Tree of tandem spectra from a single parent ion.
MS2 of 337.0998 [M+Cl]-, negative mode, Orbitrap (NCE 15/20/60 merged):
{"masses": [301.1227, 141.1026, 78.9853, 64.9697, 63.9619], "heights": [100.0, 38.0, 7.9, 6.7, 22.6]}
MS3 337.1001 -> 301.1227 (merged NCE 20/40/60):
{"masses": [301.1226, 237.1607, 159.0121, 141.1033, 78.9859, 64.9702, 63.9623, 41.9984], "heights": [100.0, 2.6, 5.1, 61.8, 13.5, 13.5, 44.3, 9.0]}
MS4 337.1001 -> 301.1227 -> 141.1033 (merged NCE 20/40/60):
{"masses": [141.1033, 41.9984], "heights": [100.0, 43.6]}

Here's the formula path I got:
C13H22ClN2O4S- -(ClH)-> C13H21N2O4S- -(C6H8O3S)-> C7H13N2O-
So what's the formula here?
C13H22N2O4S
Can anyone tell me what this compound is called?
N'-[2-(1,1-dioxidotetrahydro-3-thienyl)acetyl]cyclohexanecarbohydrazide
SMILES:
O=C(CC1CCS(=O)(=O)C1)NNC(=O)C1CCCCC1
